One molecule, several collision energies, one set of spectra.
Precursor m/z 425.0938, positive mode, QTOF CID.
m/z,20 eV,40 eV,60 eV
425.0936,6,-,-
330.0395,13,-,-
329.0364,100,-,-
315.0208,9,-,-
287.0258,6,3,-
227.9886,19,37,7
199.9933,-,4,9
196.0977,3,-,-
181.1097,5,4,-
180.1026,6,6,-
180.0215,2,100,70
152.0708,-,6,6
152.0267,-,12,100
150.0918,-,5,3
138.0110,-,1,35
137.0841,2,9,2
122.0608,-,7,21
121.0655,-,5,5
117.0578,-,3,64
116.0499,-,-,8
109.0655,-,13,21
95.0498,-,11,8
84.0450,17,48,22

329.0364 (C13H14ClN2O4S+) is most intense at low collision energy but is overtaken by 152.0267 (C8H7ClN+) at high collision energy.
ADDUCT	[M+H]+
FRAGMENTS	329.0364 C13H14ClN2O4S+, 227.9886 C9H7ClNO2S+, 180.0215 C9H7ClNO+, 152.0267 C8H7ClN+, 138.0110 C7H5ClN+, 122.0608 C7H8NO+, 117.0578 C8H7N+, 109.0655 C7H9O+
FORMULA	C19H21ClN2O5S
SMILES	CCc1ccc(C2COCCN2S(=O)(=O)c2cc3c(cc2Cl)CCC(=O)N3)o1
